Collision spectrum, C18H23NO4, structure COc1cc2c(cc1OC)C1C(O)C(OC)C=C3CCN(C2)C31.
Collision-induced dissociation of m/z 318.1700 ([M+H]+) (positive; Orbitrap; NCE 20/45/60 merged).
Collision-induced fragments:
TALL (> 30 %): m/z 318.170; 162.068
MEDIUM (5–30 %): m/z 286.144; 237.115; 193.086; 147.044
SHORT (≤ 5 %): m/z 271.121; 270.113; 268.133; 254.118; 236.107; 222.092; 165.091; 126.091; 94.065; 82.065
